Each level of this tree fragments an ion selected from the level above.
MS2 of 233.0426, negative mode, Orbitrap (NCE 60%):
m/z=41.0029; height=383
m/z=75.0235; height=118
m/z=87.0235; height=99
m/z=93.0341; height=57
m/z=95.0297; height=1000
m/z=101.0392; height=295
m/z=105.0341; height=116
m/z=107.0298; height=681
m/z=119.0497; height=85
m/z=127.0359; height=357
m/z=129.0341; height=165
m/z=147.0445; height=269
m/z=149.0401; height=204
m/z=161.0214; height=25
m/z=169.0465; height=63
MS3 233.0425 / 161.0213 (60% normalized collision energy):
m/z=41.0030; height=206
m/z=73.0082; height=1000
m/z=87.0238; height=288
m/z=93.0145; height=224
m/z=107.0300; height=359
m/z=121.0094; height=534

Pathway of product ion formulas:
C10H8F3O3-, minus FH5O3 gives C10H3F2-
How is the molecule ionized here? [M-H]-. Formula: C10H9F3O3. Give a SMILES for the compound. CC(O)(C(=O)O)c1cccc(C(F)(F)F)c1.
